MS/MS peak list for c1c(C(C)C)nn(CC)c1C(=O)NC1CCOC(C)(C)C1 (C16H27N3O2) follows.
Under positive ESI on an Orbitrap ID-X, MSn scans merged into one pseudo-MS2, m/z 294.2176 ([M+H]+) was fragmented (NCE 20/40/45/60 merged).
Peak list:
- big peaks (over 30%): 137.0709 / 155.0813 / 294.2177 / 95.0854 / 94.0525
- mid-size peaks (5 to 30%): 140.0580 / 67.0416 / 122.0474 / 55.0542 / 67.0541 / 41.0260 / 67.0290 / 178.0975 / 66.0212 / 53.0385
